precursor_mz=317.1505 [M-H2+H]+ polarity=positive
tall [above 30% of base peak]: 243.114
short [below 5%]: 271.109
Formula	C15H19FN6O
Precursor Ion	C15H18FN6O+
Smiles	CCN1CCN(C(=O)Nc2ccncc2F)CC1c1ncc[nH]1
Instrument	Bruker timsTOF Pro 2
Collision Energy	20 eV
